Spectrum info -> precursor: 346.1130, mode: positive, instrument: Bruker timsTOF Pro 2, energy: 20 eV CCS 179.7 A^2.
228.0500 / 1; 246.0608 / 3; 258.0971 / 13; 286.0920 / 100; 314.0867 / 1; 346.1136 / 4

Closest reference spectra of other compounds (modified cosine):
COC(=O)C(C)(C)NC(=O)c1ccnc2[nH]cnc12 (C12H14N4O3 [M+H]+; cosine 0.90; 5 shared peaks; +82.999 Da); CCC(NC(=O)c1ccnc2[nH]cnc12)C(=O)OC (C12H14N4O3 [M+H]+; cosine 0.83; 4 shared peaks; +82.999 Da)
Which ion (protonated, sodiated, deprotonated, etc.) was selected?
[M+H]+
Candidate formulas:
C13H14F3N5O3 (+2.5 ppm), C12H19ClF3N3O3 (-2.8 ppm), C10H18ClF6N3O (+4.2 ppm), C12H18F3NO7 (+6.3 ppm); 72 CHNOPSFCl formulas within 10 ppm
Neutral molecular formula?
C13H14F3N5O3
Which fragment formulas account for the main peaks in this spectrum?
286.0920 C11H11F3N5O+; 258.0971 C10H11F3N5+; 246.0608 C8H7F3N5O+
Compound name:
methyl 2-methyl-2-{[5-methyl-2-(trifluoromethyl)-[1,2,4]triazolo[1,5-a]pyrimidin-7-yl]formamido}propanoate
Write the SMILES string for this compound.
COC(=O)C(C)(C)NC(=O)c1cc(C)nc2nc(C(F)(F)F)nn12
